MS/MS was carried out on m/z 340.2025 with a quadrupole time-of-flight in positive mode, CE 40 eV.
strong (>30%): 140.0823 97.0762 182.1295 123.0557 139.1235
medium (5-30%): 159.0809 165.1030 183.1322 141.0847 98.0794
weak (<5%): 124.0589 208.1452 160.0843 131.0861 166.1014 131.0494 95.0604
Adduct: [M+H]+
Formula: C20H25N3O2
Smiles: C(C)Cn1nc(C)c(C(=O)NC(C)c2oc3ccccc3c2C)c1C
